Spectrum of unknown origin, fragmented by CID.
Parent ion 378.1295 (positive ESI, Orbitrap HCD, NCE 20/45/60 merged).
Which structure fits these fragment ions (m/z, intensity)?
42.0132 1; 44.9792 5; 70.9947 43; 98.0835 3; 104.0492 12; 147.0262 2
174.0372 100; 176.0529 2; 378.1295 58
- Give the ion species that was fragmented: [M+H]+
- What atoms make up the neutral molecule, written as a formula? C18H23N3O2S2
- Output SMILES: O=S(=O)(C1CC1)N1CCCN(Cc2csc(-c3ccccc3)n2)CC1
